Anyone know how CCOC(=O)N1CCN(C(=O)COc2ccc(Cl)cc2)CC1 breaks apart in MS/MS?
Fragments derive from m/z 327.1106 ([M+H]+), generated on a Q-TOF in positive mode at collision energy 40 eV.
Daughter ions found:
{"masses": [171.1132, 143.0817, 141.0102, 129.0655, 125.0713, 113.0713, 113.0155, 110.9999, 99.0920, 97.0765, 87.0915, 77.0388, 68.0496],
 "heights": [0.21, 0.48, 1.00, 0.13, 0.37, 0.18, 0.51, 0.70, 0.18, 0.20, 0.14, 0.30, 0.41],
 "annotation": ["C8H15N2O2+", "C6H11N2O2+", "C7H6ClO+", "C5H9N2O2+", "C6H9N2O+", "C5H9N2O+", "C6H6Cl+", "C6H4Cl+", "C5H11N2+", "C5H9N2+", "C4H11N2+", "C6H5+", "C4H6N+"]}
